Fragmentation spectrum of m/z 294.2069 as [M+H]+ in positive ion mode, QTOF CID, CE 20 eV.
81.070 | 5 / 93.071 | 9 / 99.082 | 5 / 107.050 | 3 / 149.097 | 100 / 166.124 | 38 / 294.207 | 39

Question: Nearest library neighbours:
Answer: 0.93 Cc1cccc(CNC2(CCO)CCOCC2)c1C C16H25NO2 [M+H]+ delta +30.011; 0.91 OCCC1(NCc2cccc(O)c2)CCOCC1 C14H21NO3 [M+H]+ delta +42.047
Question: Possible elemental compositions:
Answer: C10H27N7OS (-0.5 ppm), C17H27NO3 (+1.8 ppm), C14H31NO3S (-9.7 ppm); 9 CHNOPSFCl formulas within 10 ppm
Question: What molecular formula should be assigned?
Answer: C17H27NO3
Question: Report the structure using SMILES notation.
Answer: C1CC(CCO)(NCc2cccc(OC(C)C)c2)CCO1
